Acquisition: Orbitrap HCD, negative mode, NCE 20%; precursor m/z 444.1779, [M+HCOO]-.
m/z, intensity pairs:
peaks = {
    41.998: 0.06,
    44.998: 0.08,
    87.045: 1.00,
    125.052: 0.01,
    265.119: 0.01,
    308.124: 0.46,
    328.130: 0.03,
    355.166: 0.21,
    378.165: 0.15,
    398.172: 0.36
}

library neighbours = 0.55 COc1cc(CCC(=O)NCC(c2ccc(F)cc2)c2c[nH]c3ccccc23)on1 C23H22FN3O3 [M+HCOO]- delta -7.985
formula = C18H26FN3O6
class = Pyrimidine 2-deoxyribonucleosides
smiles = CC(C)C(=O)OCC1OC(n2ccc(N)nc2=O)C(C)(F)C1OC(=O)C(C)C
name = Mericitabine
